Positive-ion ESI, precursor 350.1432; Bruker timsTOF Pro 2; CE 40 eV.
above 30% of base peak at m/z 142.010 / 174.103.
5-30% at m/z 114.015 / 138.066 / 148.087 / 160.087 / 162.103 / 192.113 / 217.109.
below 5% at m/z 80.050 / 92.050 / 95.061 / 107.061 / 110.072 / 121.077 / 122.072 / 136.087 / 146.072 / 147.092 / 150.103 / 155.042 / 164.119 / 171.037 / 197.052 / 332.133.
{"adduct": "[M+H]+", "candidate_formulas": "C10H25ClFN5O3S (+2.5 ppm), C16H17F2N5O2 (+2.6 ppm), C18H23NO4S (+3.3 ppm), C14H16F5N5 (+9.6 ppm), C18H20FNO5 (+9.7 ppm); 62 CHNOPSFCl formulas within 10 ppm", "formula": "C16H17F2N5O2", "fragments": "192.113 C10H14N3O+, 174.103 C10H12N3+, 162.103 C9H12N3+, 160.087 C9H10N3+, 148.087 C8H10N3+, 142.010 C6H2F2NO+, 138.066 C6H8N3O+, 114.015 C5H2F2N+", "smiles": "O=C(NCC1CCC(c2nc(C3CC3)n[nH]2)O1)c1ncc(F)cc1F"}
